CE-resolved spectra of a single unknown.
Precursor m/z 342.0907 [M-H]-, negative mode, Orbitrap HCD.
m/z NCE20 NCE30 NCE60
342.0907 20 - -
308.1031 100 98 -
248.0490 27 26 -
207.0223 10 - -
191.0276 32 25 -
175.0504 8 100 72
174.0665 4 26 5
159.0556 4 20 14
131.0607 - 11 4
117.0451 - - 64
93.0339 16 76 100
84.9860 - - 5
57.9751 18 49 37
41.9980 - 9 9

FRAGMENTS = 248.0490 C11H10N3O2S-, 207.0223 C9H7N2O2S-, 191.0276 C9H7N2OS-, 131.0607 C8H7N2-, 117.0451 C7H5N2-, 93.0339 C6H5O-, 57.9751 CNS-
FORMULA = C17H17N3O3S
SMILES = Cc1ccc(C(=O)NNC(=S)NC(=O)COc2ccccc2)cc1
